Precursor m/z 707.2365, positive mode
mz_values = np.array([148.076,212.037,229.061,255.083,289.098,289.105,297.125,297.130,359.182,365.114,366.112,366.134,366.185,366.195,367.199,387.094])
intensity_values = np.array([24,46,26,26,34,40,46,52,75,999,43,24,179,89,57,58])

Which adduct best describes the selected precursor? [2M+Na]+. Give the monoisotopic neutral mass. 342.1249. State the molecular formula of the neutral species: C15H22N2O5S. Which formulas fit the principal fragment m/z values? 289.098 C13H18N2NaO2S+; 212.037 C9H10NO3S+. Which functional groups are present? carboxylic acid; amide; sulfonamide; benzene ring. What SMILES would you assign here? CC(=O)Nc1cc(S(=O)(=O)NC(CC(C)C)C(=O)O)ccc1C. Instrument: Bruker timsTOF Pro 2. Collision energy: 20/40/60 eV combined. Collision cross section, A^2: 257.0.
